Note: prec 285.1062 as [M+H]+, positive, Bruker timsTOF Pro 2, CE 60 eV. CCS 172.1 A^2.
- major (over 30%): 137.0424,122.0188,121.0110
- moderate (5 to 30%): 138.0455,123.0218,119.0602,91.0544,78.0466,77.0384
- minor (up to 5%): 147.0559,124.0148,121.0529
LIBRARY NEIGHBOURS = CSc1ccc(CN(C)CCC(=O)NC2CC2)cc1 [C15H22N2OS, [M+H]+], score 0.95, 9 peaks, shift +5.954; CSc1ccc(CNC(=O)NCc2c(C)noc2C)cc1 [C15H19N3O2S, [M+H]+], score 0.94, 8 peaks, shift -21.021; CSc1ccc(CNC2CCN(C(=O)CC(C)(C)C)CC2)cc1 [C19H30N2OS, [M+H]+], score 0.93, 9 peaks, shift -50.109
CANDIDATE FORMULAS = C16H16N2OS (+2.1 ppm), C12H16N2O6 (-6.7 ppm), C10H21ClN2O3S (+9.8 ppm); 34 CHNOPSFCl formulas within 10 ppm
FORMULA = C16H16N2OS
NAME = 6-({[4-(methylsulfanyl)phenyl]methyl}amino)-2,3-dihydro-1H-isoindol-1-one
SMILES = CSc1ccc(CNc2ccc3c(c2)C(=O)NC3)cc1
